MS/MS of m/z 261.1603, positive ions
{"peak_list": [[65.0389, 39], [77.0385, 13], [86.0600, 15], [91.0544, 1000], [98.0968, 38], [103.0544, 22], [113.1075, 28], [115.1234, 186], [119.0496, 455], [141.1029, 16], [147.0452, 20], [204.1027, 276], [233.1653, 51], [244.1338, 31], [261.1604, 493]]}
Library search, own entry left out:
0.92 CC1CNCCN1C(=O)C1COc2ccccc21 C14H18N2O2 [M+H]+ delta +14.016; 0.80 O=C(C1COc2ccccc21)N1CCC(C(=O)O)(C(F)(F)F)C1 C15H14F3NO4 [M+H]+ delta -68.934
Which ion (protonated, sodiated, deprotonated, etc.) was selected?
[M+H]+
What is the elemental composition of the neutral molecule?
C15H20N2O2
Major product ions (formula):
233.1653 C14H21N2O+; 204.1027 C12H14NO2+; 119.0496 C8H7O+; 115.1234 C6H15N2+; 91.0544 C7H7+
Losses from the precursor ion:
CO (carbon monoxide) to 233.1653
Detected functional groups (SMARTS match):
amide; secondary amine; benzene ring; piperazine
Output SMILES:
CC1CN(C(=O)C2Cc3ccccc3O2)CC(C)N1
MS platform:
Bruker timsTOF Pro 2
Collision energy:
stepped 20/40/60 eV
CCS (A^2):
163.5
